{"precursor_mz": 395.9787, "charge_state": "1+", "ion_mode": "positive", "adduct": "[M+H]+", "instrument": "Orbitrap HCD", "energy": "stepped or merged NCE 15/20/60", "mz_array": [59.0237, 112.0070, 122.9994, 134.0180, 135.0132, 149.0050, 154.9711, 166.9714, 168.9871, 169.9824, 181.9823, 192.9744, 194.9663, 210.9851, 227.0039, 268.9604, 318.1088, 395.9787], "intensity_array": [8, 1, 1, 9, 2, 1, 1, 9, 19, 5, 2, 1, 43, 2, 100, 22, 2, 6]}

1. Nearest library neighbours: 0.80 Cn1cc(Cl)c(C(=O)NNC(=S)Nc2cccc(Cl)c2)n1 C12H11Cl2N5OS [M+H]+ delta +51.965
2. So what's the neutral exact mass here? 394.9721
3. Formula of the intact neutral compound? C16H11Cl2N3OS2
4. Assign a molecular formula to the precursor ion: C16H12Cl2N3OS2+
5. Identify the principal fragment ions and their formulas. 268.9604 C10H6ClN2OS2+; 227.0039 C9H8ClN2OS+; 194.9663 C9H4ClOS+; 168.9871 C8H6ClS+; 166.9714 C8H4ClS+
6. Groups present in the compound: amide, aniline nitrogen, benzene ring, thiophene, aryl chloride
7. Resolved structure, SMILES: O=C(NNC(=S)Nc1ccc(Cl)cc1)c1sc2ccccc2c1Cl
